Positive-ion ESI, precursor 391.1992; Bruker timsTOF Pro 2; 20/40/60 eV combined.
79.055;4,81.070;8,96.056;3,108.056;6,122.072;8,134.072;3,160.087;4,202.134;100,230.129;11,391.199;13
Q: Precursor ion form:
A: [M+H]+
Q: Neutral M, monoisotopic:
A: 390.1917
Q: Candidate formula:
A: C20H22N8O
Q: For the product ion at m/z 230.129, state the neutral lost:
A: C7H7N5
Q: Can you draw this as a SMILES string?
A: O=C(Nc1cnn(-c2ncccn2)c1)C1CC2CCCCC2N1c1ncccn1
